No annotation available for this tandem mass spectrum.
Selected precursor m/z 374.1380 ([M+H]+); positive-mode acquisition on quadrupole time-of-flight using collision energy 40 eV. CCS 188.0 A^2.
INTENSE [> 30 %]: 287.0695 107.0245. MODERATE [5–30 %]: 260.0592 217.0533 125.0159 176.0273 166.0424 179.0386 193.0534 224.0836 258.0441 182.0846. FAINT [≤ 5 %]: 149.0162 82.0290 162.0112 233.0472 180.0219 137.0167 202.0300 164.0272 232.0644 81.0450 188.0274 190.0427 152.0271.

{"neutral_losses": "C4H9NO (morpholine) to 287.0695", "formula": "C18H20ClN5O2", "groups": "tertiary amine, benzene ring, morpholine, pyrimidine, aryl chloride", "name": "N-[2-(3-chlorophenyl)-2-(morpholin-4-yl)ethyl]-3-methyl-[1,2]oxazolo[5,4-d]pyrimidin-4-amine", "smiles": "c1(C(CNc2ncnc3onc(C)c23)N2CCOCC2)cccc(Cl)c1"}
